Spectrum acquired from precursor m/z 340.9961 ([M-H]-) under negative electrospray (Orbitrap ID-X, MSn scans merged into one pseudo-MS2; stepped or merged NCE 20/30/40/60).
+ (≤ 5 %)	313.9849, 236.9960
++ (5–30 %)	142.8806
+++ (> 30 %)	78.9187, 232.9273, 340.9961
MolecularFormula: C13H15BrN2O2S
Which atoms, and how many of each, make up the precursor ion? C13H14BrN2O2S-
Which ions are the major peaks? 313.9849 C12H13BrNO2S-; 232.9273 C7H6BrO2S-; 78.9187 Br-
Any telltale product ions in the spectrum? 78.9187 = bromide
Structure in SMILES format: Cc1cccc(S(=O)(=O)NC2(C#N)CC2(C)C)c1Br
